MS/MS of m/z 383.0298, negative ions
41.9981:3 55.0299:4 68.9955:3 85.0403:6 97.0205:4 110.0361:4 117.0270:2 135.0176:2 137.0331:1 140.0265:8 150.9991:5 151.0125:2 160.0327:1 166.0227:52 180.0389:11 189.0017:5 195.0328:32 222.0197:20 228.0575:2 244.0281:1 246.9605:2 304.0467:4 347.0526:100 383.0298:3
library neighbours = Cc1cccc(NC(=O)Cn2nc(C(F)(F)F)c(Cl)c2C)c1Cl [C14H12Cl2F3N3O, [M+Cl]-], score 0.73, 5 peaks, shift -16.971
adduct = [M+Cl]-
neutral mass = 348.0601
candidate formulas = C14H10F2N6OS (-0.3 ppm), C13H12ClF3N4O2 (+0.9 ppm), C15H11F2N4O2P (+4.7 ppm); 65 CHNOPSFCl formulas within 5 ppm
formula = C13H12ClF3N4O2
fragments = 347.0526 C13H11ClF3N4O2-; 180.0389 C5H5F3N3O-; 140.0265 C5H3FN3O-
diagnostic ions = 41.9981 = cyanate
smiles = Cc1ccc(NC(=O)Cn2nc(C(F)(F)F)n(C)c2=O)cc1Cl
instrument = Orbitrap ID-X, MSn scans merged into one pseudo-MS2
collision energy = stepped or merged NCE 15/20/40/60
